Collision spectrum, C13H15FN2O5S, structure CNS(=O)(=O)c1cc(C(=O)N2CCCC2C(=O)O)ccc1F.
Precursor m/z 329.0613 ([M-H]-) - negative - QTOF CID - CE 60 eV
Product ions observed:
s [>30%] | 172.0767, 170.0618, 162.0363, 95.0302
m [5-30%] | 93.9968, 190.0670, 144.0458, 122.0614, 220.0233, 160.0575, 89.0275, 117.0217
Collision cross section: 165.8
